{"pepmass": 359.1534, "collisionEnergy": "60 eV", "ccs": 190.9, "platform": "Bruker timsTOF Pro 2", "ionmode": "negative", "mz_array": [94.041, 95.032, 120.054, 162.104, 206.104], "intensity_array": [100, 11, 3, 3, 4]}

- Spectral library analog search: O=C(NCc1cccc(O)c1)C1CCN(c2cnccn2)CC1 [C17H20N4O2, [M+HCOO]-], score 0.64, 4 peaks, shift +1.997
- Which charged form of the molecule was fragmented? [M+HCOO]-
- State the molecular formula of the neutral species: C17H19FN4O
- Give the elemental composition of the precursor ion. C18H20FN4O3-
- Peak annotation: 95.032 C6H4F-; 94.041 C4H4N3-
- Which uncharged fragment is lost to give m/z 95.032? C12H16N4O3
- What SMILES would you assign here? O=C(NCc1cccc(F)c1)C1CCN(c2cnccn2)CC1
